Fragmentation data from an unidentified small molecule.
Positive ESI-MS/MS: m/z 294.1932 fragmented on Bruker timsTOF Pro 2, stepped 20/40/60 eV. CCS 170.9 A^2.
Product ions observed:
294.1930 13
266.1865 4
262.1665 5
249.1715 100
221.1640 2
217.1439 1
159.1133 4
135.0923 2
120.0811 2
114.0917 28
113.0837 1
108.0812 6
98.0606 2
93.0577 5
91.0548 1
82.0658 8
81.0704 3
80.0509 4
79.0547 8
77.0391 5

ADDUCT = [M+H]+
NEUTRAL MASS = 293.1852
PRECURSOR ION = C14H24N5O2+
NEUTRAL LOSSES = CH3NO (formamide (or NH3 + CO)) to 249.1715
FORMULA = C14H23N5O2
RDBE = 6
GROUPS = amide; methoxy; tertiary amine; pyrrolidine
SMILES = COCC1(C(N)=O)CCCN1Cc1cn(CC2CC2)nn1
